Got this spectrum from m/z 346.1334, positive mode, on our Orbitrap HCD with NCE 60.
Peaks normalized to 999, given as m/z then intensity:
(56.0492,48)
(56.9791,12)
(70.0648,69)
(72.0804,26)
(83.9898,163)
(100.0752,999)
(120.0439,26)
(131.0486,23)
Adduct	[M+H]+
Formula	C16H19N5O2S
Smiles	CCOc1ccccc1-c1nn2c(CN3CCOCC3)nnc2s1
